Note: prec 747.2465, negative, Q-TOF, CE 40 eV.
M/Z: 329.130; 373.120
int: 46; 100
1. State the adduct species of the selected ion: [2M-H]-
2. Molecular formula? C22H18N2O4
3. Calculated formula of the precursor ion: C44H35N4O8-
4. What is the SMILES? O=C(NCc1cccc(=O)[nH]1)c1ccc2c(c1)CC(c1ccccc1)OC2=O
